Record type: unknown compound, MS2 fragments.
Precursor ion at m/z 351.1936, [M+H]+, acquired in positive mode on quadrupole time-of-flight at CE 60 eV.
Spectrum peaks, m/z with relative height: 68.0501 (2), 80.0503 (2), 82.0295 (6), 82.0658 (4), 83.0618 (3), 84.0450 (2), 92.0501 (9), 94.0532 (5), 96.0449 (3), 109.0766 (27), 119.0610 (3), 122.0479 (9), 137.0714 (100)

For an [M+H]+ ion, the uncharged species has mass 351.1936 - 1.0073 = 350.1863 Da.
Tolerance 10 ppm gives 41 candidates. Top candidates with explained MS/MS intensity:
C16H23FN6O2 -0.9 ppm, 100%
C19H22N6O +2.3 ppm, 100%
C18H26N2O5 +6.1 ppm, 100%
C19H22N6O or C18H26N2O5? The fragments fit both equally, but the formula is C19H22N6O (+2.3 ppm, RDBE 12).
Peak-by-peak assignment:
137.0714 C7H9N2O+, loss of C12H14N4
109.0766 C6H9N2+, loss of C13H14N4O
94.0532 C5H6N2+, loss of C14H17N4O
92.0501 C6H6N+, loss of C13H17N5O
83.0618 C4H7N2+, loss of C15H16N4O
82.0658 C5H8N+, loss of C14H15N5O
82.0295 C4H4NO+, loss of C15H19N5
Rough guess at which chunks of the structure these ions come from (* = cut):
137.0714 *C(=O)c1cn(C)nc1CC
109.0766 *c1cn(C)nc1CC
83.0618 *c1cn(C)nc1*
The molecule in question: 5-[1-(3-ethyl-1-methyl-1H-pyrazole-4-carbonyl)pyrrolidin-2-yl]-3-phenyl-1H-1,2,4-triazole (C19H22N6O), SMILES CCc1nn(C)cc1C(=O)N1CCCC1c1nc(-c2ccccc2)n[nH]1.
